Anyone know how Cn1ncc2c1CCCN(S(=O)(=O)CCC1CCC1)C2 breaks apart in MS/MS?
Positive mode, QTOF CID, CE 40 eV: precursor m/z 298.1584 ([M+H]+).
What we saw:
over 30%: m/z 109.0768,122.0767,123.0923,136.0877,150.1035,152.1190,298.1585
5 to 30%: m/z 93.0579,94.0650,95.0607,96.0815,107.0612,119.0612,121.0766,133.0770,135.0922,270.1272
up to 5%: m/z 82.0655,108.0690,190.0907
